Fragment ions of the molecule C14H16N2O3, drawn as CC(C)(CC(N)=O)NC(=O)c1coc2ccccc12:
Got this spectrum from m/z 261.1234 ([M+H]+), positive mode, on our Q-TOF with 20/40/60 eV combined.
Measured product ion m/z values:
83.0506/0.450; 89.0377/0.132 C7H5+; 91.0543/0.066 C7H7+; 124.0855/0.042; 145.0284/1.000 C9H5O2+; 151.0739/0.064; 202.0872/0.057; 202.1208/0.035 C13H16NO+; 244.0948/0.377 C14H14NO3+
Collision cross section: 243.3
